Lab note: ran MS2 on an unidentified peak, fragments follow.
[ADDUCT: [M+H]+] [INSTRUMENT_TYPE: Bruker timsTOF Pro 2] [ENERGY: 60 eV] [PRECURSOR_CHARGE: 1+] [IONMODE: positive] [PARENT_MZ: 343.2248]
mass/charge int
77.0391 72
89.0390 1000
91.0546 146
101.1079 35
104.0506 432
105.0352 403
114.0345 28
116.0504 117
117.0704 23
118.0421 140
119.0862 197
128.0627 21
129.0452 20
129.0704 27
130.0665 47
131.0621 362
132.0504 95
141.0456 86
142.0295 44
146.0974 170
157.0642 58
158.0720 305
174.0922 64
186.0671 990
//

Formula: C18H26N6O
Smiles: C1CN(C)CCN1C(C)CNC(=O)c1ccc(Cn2cncn2)cc1
